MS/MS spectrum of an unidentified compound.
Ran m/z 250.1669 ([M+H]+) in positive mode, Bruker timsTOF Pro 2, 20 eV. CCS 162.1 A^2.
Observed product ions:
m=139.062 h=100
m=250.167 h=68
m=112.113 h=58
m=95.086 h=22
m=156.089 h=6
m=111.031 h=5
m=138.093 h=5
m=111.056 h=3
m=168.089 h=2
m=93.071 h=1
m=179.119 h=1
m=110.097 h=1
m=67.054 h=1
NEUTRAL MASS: 249.1590
PRECURSOR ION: C12H20N5O+
FRAGMENTS: 156.089 C5H10N5O+, 139.062 C5H7N4O+, 112.113 C7H14N+, 111.031 C3H3N4O+, 95.086 C7H11+
FORMULA: C12H19N5O
RDBE: 6
GROUPS: urea
SMILES: CCn1cc(NC(=O)N2CC3(CCCC3)C2)nn1
NAME: N-(1-ethyl-1H-1,2,3-triazol-4-yl)-2-azaspiro[3.4]octane-2-carboxamide
